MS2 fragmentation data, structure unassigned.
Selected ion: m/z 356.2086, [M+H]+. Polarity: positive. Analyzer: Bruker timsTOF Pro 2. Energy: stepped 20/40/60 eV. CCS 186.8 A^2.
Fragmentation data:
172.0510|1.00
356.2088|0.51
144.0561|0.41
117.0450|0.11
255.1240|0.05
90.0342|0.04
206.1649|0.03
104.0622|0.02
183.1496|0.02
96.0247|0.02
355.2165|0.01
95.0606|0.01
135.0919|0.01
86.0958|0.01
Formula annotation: C19H25N5O2. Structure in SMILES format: CC1CN(C2CCN(C(=O)c3ccc(-c4ncn[nH]4)cc3)CC2)CCO1. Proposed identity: 2-methyl-4-{1-[4-(1H-1,2,4-triazol-5-yl)benzoyl]piperidin-4-yl}morpholine.
